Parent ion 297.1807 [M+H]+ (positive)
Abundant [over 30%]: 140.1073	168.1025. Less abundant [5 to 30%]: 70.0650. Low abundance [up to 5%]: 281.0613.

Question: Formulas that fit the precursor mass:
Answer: C15H24N2O4 (-0.6 ppm), C15H30ClFS (-2.2 ppm), C9H25N6O3P (+2.9 ppm), C8H24N8O2S (-2.9 ppm); 21 CHNOPSFCl formulas within 10 ppm
Question: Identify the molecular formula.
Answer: C15H24N2O4
Question: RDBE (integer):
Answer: 5
Question: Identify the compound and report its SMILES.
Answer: CCCC(=O)N1CCCC1C(=O)N1CCCC(C(=O)O)C1
Question: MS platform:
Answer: Bruker timsTOF Pro 2
Question: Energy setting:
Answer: 20 eV
Question: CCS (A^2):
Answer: 164.0
